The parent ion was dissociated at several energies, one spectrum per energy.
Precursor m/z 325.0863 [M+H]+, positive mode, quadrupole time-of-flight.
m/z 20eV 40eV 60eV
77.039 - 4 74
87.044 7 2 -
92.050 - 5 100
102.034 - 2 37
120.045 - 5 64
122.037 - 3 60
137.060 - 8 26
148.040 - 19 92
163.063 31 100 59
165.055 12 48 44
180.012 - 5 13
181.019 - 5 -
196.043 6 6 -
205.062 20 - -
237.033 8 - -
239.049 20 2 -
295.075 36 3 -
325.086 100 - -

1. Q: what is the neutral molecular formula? C14H16N2O5S
2. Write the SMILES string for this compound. COc1ccc(-c2nnc(SCC3COCO3)o2)cc1OC
